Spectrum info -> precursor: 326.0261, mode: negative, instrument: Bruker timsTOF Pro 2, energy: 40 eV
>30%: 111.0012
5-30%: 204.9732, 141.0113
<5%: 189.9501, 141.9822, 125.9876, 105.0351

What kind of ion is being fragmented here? [M-H]-. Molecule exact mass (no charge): 327.0332. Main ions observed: 204.9732 C7H6ClO3S-; 141.0113 C7H6ClO-; 111.0012 C6H4Cl-. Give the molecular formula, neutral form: C14H14ClNO4S. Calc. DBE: 8. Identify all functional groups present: phenol; methoxy; aniline nitrogen; sulfonamide; benzene ring; aryl chloride. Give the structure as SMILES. COc1ccc(S(=O)(=O)Nc2c(C)cccc2O)cc1Cl. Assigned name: 3-chloro-N-(2-hydroxy-6-methylphenyl)-4-methoxybenzene-1-sulfonamide.
